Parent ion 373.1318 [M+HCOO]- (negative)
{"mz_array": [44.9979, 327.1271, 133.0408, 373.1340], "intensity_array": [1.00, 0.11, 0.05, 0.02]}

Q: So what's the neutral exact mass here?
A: 328.1336
Q: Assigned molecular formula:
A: C17H17FN4O2
Q: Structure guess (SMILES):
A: O=C(NCCn1cc(-c2ccco2)cn1)NCc1ccc(F)cc1
Q: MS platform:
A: Orbitrap ID-X
Q: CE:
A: 15% (normalized)
